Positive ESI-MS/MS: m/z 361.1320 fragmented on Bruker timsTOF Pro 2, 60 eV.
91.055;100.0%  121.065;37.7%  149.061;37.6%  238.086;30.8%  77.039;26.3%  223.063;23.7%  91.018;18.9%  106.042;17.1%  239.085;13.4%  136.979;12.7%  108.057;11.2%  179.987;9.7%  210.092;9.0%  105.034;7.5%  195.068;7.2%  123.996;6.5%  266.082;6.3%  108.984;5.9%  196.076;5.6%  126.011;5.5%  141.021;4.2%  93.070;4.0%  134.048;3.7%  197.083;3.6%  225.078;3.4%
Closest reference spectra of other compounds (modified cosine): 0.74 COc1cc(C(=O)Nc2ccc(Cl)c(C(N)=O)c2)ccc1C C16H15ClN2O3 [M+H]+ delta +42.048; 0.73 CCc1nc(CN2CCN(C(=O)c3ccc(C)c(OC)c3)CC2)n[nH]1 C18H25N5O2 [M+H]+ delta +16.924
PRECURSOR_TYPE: [M+H]+
Neutral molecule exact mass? 360.1241
What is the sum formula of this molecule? C19H21ClN2O3
Assign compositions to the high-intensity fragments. 238.086 C15H12NO2+; 223.063 C11H12ClN2O+; 179.987 C8H3ClNO2+; 149.061 C9H9O2+; 136.979 C7H2ClO+; 121.065 C8H9O+; 91.055 C7H7+; 77.039 C6H5+
Diagnostic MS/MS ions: 105.034 = benzoyl, 77.039 = phenyl
Structural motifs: amide, methoxy, benzene ring, aryl chloride
Can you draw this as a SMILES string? COc1cc(C(=O)Nc2cc(C(=O)NC(C)C)ccc2Cl)ccc1C
